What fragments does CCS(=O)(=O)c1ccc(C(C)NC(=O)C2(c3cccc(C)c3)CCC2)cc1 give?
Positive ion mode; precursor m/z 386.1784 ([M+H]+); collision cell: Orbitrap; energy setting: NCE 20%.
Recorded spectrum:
121.0649 / 5
131.0856 / 39 C10H11+
145.1013 / 49 C11H13+
172.1125 / 7 C12H14N+
173.0964 / 27 C12H13O+
190.1229 / 100 C12H16NO+
197.0635 / 24 C10H13O2S+
386.1790 / 46 C22H28NO3S+
